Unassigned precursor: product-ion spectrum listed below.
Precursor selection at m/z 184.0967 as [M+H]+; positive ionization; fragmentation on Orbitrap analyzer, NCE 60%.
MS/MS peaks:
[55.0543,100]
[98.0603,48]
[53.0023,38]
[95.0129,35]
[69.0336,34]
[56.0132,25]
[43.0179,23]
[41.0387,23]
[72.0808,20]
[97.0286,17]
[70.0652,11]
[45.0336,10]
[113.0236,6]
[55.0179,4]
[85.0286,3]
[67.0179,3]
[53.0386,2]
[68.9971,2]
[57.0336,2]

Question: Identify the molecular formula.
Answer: C9H13NO3
Question: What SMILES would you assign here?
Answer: O=C(O)C1(C(=O)N2CCCC2)CC1
Question: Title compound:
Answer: 1-(pyrrolidine-1-carbonyl)cyclopropane-1-carboxylic acid
